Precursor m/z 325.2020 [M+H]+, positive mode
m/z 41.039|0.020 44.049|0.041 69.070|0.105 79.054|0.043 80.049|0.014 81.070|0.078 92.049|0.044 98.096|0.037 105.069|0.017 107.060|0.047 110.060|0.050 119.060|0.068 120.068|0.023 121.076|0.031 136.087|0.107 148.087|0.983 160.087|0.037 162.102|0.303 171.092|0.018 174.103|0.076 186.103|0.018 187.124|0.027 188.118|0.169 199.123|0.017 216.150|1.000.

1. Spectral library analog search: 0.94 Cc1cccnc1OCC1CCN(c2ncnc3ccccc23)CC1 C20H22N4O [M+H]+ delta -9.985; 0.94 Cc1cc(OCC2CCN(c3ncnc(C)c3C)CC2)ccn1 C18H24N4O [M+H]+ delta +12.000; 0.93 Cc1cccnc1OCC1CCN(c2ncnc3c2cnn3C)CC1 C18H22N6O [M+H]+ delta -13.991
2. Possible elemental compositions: C9H22F2N10O (+0.3 ppm), C19H24N4O (-0.9 ppm), C12H21FN10 (+3.9 ppm); 12 CHNOPSFCl formulas within 5 ppm
3. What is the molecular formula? C19H24N4O
4. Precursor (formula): C19H25N4O+
5. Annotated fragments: 216.150 C13H18N3+, 188.118 C11H14N3+, 174.103 C10H12N3+, 162.102 C9H12N3+, 148.087 C8H10N3+, 136.087 C7H10N3+, 81.070 C6H9+, 69.070 C5H9+
6. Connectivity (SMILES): C1CCc2c1ncnc2N1CCC(COc2ncccc2C)CC1
7. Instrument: Orbitrap ID-X
8. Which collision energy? NCE 60%
